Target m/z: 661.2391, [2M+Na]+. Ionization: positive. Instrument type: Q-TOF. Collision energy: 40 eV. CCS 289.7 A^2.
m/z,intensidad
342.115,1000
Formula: C17H21NO3S
